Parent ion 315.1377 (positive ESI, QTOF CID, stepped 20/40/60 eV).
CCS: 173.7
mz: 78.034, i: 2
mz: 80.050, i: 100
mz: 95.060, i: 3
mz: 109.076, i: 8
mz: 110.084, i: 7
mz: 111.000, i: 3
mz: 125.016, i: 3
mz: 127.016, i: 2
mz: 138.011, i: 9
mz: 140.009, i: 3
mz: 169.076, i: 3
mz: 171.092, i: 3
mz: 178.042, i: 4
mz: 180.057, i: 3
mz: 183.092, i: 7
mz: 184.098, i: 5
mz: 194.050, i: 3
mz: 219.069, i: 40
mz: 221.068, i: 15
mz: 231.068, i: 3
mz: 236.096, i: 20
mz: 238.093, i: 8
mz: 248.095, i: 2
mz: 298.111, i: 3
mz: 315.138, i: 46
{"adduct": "[M+H]+", "neutral_mass": "314.1298", "candidate_formulas": "C14H22N2O4S (+1.3 ppm), C17H19ClN4 (+1.9 ppm), C11H21ClF2N4O2 (-5.4 ppm), C18H14N6 (+7.7 ppm), C12H21F3N2O2S (+9.0 ppm); 48 CHNOPSFCl formulas within 10 ppm", "formula": "C17H19ClN4", "diagnostic_ions": "125.016 = chlorobenzyl", "smiles": "c1(CNc2cnn(-c3ccccc3Cl)c2C(C)C)cc[nH]c1"}
